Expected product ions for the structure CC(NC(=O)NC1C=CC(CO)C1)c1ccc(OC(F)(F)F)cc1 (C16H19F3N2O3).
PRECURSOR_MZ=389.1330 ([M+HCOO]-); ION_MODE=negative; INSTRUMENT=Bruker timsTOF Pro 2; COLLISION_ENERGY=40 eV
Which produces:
84.9909	57	CF3O-
110.0642	15
112.0778	22	C6H10NO-
161.0217	100	C7H4F3O-
215.0171	10
230.0415	33
247.0694	75	C10H10F3N2O2-
343.1328	15
